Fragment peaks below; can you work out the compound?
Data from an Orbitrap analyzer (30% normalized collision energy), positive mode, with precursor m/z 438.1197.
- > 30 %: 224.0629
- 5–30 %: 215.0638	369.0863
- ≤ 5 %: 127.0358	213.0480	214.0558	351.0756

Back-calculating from [M+H]+, 438.1197 - 1.0073 yields a neutral mass of 437.1124 Da.
Accurate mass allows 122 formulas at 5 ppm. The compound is C22H17F2N5OS (+0.5 ppm, 16 rings plus double bonds).
Annotated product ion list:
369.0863 C20H15F2N2OS+, loss of C2H3N3
224.0629 C10H8F2N3O+, loss of C12H10N2S
215.0638 C12H11N2S+, loss of C10H7F2N3O
The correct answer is Isavuconazole, C22H17F2N5OS, SMILES CC(c1nc(-c2ccc(C#N)cc2)cs1)C(O)(Cn1cncn1)c1cc(F)ccc1F.
Class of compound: Benzene and substituted derivatives / Phenylpropanes
